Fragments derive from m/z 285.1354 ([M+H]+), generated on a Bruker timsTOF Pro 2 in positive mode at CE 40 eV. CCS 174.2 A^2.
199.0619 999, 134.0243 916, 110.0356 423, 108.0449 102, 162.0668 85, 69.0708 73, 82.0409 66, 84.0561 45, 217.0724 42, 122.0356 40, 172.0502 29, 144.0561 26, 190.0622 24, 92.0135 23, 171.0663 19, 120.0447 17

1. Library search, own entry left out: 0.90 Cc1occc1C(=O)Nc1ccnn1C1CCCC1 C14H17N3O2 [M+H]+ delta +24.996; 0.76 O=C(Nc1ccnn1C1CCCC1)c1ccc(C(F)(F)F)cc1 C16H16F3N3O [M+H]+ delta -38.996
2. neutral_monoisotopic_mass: 284.1273
3. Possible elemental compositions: C9H22Cl2N6 (-0.6 ppm), C15H16N4O2 (+2.8 ppm), C11H21FO7 (+3.5 ppm), C11H22ClFN2O3 (-7.7 ppm); 26 CHNOPSFCl formulas within 10 ppm
4. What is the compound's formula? C15H16N4O2
5. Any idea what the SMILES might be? Cc1oc(C#N)cc1C(=O)Nc1ccnn1C(C)C1CC1
